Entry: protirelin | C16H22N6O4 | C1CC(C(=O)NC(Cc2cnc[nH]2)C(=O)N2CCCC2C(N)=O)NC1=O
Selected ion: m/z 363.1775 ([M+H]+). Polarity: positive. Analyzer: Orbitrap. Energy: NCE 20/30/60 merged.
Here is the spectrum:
{'363.1767','0.46'; '249.0980','0.81'; '237.1021','0.04'; '221.1033','0.79'; '204.0767','0.05'; '194.0963','0.04'; '176.0818','0.48'; '166.0611','0.06'; '148.0867','0.09'; '115.0865','0.84'; '110.0710','1.00'; '93.0444','0.04'; '91.0539','0.06'; '84.0440','0.21'; '83.0600','0.06'; '70.0648','0.54'}
